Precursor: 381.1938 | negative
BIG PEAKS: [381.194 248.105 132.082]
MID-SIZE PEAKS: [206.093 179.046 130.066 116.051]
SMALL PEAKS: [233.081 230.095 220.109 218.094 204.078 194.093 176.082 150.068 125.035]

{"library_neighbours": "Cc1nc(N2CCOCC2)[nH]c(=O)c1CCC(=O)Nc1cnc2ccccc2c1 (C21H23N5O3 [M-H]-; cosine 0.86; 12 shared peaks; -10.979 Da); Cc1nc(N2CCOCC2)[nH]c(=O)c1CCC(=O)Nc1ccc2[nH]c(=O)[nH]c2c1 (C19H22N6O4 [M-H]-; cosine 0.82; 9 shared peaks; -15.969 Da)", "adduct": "[M-H]-", "formula": "C21H26N4O3", "precursor_ion": "C21H25N4O3-", "name": "6-methyl-5-[3-(2-methyl-2,3-dihydro-1H-indol-1-yl)-3-oxopropyl]-2-(morpholin-4-yl)-3,4-dihydropyrimidin-4-one", "smiles": "Cc1nc(N2CCOCC2)[nH]c(=O)c1CCC(=O)N1c2ccccc2CC1C", "instrument": "Bruker timsTOF Pro 2", "collision_energy": "stepped 20/40/60 eV", "ccs": "196.6"}
